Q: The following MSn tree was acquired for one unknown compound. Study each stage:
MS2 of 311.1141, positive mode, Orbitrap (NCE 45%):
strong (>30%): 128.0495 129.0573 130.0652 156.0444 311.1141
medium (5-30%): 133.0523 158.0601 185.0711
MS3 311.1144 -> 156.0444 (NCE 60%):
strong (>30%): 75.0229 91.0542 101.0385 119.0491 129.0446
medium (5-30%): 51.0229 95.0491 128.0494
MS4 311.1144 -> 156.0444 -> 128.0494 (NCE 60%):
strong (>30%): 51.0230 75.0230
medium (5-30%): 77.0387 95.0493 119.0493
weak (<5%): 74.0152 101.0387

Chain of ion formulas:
C16H15N4O3+ -(C6H9N3O2)-> C10H6NO+ -(CO)-> C9H6N+
ADDUCT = [M+H]+
FORMULA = C16H14N4O3
SMILES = O=C1NC(=O)N2CCN(C(=O)c3ccnc4ccccc34)CC12
